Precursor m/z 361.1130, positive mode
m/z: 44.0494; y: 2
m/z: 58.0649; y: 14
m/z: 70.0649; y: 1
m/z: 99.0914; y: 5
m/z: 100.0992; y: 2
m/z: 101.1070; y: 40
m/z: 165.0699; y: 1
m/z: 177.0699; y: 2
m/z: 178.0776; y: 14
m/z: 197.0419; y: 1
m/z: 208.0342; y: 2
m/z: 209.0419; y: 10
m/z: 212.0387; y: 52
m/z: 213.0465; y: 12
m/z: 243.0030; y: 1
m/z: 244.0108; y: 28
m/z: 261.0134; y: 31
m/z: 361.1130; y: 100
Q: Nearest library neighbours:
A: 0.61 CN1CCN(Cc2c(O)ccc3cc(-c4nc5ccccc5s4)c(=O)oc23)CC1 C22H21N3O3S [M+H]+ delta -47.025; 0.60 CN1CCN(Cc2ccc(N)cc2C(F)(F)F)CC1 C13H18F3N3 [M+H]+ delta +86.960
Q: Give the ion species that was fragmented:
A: [M+H]+
Q: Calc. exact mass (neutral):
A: 360.1063
Q: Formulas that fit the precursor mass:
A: C15H11F3N8 (-0.4 ppm), C18H23Cl2FO2 (-0.5 ppm), C10H17FN10S2 (-1.6 ppm), C19H21ClN2OS (-1.6 ppm); 54 CHNOPSFCl formulas within 5 ppm
Q: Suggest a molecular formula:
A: C19H21ClN2OS
Q: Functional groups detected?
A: tertiary amine, benzene ring, piperazine, aryl chloride
Q: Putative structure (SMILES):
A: CN1CCN(C2Cc3ccccc3[S+]([O-])c3ccc(Cl)cc32)CC1
Q: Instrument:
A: Orbitrap ID-X
Q: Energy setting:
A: NCE 20/45/60 merged
